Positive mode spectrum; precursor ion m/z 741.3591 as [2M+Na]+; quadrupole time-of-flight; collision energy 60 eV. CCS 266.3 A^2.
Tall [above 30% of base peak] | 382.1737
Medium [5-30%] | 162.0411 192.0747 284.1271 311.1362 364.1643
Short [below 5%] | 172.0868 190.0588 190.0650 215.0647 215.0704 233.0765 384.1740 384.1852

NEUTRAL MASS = 359.1845
FORMULA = C19H25N3O4
FRAGMENTS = 382.1737 C19H25N3NaO4+, 364.1643 C19H23N3NaO3+, 192.0747 C7H11N3NaO2+, 190.0588 C7H9N3NaO2+
SMILES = Cc1cc(NC(=O)CN(C)C(=O)COc2ccc(C(C)C)c(C)c2)no1
